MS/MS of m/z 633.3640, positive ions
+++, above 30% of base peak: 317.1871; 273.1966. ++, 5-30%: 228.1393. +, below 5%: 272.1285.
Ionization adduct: [2M+H]+. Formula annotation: C18H24N2O3. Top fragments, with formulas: 317.1871 C18H25N2O3+; 273.1966 C17H25N2O+; 272.1285 C16H18NO3+; 228.1393 C15H18NO+. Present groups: carboxylic acid; amide; tertiary amine; benzene ring. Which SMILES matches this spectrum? CN(C)CCc1ccc(NC(=O)C2(C(=O)O)CC=CCC2)cc1. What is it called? 1-({4-[2-(dimethylamino)ethyl]phenyl}carbamoyl)cyclohex-3-ene-1-carboxylic acid. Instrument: Bruker timsTOF Pro 2. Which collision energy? 40 eV. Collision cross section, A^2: 242.2.
